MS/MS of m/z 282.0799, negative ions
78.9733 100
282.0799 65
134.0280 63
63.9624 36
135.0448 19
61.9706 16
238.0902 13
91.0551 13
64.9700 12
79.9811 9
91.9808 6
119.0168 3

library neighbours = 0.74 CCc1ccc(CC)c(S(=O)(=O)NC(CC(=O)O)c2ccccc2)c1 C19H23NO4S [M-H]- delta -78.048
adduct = [M-H]-
formula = C13H17NO4S
precursor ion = C13H16NO4S-
smiles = O=C(O)c1cccc(CCNS(=O)(=O)CC2CC2)c1
instrument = Orbitrap ID-X, MSn scans merged into one pseudo-MS2
collision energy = merged NCE 20/30/40/60
